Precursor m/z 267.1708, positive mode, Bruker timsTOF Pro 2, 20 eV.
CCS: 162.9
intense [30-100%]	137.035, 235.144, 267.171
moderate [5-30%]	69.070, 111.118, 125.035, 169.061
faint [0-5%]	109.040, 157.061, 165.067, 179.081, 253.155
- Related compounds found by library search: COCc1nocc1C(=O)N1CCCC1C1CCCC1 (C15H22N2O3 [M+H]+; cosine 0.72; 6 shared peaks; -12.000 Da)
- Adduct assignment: [M+H]+
- MolecularFormula: C14H22N2O3
- Can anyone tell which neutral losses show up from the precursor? CH4O (methanol) to 235.144
- Give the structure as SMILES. C(=O)(OC)c1cnoc1CN1CCCC1C(C)(C)C
- Which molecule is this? methyl 5-[(2-tert-butylpyrrolidin-1-yl)methyl]-1,2-oxazole-4-carboxylate
